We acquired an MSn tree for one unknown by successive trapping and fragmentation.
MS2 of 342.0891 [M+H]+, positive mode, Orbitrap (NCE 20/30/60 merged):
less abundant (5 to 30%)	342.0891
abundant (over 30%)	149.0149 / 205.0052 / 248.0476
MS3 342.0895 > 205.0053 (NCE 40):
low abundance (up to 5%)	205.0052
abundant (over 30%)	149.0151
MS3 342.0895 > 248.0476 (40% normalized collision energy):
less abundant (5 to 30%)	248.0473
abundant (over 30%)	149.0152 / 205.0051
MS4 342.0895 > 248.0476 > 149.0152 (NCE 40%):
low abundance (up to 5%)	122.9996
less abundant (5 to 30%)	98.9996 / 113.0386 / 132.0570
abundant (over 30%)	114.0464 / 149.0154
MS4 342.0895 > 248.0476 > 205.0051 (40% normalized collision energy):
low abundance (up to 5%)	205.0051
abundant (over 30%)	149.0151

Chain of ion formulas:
C19H17ClNO3+ -(C8H11NO)-> C11H6ClO2+
C19H17ClNO3+ -(C6H6O)-> C13H11ClNO2+ -(C4H5NO2)-> C9H6Cl+
C19H17ClNO3+ -(C6H6O)-> C13H11ClNO2+ -(C2H5N)-> C11H6ClO2+
Q: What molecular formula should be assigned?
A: C19H16ClNO3
Q: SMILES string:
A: O=C(NCCOc1ccccc1)c1ccc(-c2ccc(Cl)cc2)o1
